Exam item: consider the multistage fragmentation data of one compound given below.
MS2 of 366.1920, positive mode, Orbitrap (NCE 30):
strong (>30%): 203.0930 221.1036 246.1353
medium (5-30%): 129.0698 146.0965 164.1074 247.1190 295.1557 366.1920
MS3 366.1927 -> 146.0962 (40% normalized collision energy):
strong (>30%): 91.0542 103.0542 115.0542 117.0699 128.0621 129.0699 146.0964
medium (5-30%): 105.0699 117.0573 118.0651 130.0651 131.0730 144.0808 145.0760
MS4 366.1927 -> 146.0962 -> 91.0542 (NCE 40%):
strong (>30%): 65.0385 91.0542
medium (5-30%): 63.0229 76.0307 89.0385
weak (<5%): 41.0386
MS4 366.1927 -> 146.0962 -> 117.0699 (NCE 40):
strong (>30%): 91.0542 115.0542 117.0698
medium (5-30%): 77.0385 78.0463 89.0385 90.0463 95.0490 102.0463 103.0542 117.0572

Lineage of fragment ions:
C20H24N5O2+ -(C10H12N4O2)-> C10H12N+ -(C3H5N)-> C7H7+
C20H24N5O2+ -(C10H12N4O2)-> C10H12N+ -(CH3N)-> C9H9+
{"adduct": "[M+H]+", "formula": "C20H23N5O2", "smiles": "Cc1nn(C)c(C)c1-c1cc(C(=O)N2CCOC(c3ccccc3)C2)[nH]n1"}
